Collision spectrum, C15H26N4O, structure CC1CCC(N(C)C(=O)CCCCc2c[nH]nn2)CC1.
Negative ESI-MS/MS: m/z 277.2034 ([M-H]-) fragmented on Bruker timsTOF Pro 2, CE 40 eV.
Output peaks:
66.034 36 C4H4N-
81.033 146 C5H5O-
83.050 32 C5H7O-
94.041 282 C4H4N3-
108.044 49
108.057 27 C5H6N3-
123.056 20
126.092 23 C7H12NO-
150.067 999 C7H8N3O-
181.106 26
277.207 59
